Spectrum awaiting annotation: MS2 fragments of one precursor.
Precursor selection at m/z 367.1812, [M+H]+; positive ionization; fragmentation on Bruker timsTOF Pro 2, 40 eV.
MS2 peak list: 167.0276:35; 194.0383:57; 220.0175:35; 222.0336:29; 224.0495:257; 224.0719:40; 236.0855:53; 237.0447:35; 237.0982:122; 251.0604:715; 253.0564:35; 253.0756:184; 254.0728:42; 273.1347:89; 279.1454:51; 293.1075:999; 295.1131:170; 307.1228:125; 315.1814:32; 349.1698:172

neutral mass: 366.1726
formula: C17H26N4O3S
smiles: CCCn1c(=O)n(C)c(=O)c2c(SCC(C)(C)O)nc(C(C)C)nc21
